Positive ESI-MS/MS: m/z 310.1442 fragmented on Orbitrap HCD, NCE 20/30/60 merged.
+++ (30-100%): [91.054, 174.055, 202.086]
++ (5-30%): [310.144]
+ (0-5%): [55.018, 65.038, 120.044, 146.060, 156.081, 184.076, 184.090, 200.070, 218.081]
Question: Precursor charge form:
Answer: [M+H]+
Question: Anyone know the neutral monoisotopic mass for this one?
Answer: 309.1365
Question: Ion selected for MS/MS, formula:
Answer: C19H20NO3+
Question: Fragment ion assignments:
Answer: 202.086 C12H12NO2+; 174.055 C10H8NO2+; 146.060 C9H8NO+; 91.054 C7H7+
Question: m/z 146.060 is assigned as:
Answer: C9H8NO+
Question: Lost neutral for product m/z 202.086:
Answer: C7H8O
Question: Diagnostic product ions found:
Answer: 91.054 = benzyl/tropylium
Question: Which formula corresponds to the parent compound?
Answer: C19H19NO3
Question: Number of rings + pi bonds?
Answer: 11
Question: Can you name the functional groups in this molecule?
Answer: phenol, benzene ring, pyridine
Question: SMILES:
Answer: O=c1c(CCCOCc2ccccc2)c(O)[nH]c2ccccc12
